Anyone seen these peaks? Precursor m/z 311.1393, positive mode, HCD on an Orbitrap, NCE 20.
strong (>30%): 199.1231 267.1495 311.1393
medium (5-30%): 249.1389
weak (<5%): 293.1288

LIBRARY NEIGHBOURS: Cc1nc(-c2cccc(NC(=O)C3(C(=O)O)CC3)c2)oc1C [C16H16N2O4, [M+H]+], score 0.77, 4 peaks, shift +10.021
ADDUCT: [M+H]+
FORMULA: C18H18N2O3
FRAGMENTS: 267.1495 C17H19N2O+; 249.1389 C17H17N2+; 199.1231 C13H15N2+
SMILES: Cc1ccc(Cc2ccccn2)cc1NC(=O)C1(C(=O)O)CC1
